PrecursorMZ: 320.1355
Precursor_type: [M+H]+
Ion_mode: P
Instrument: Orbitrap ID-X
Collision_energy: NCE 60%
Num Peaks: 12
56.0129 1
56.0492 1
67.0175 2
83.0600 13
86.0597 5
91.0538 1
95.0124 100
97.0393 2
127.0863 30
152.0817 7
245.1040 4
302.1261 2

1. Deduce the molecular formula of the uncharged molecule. C14H17N5O4
2. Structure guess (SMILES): COc1nc(CNC(=O)c2ccoc2)nc(N2CCOCC2)n1
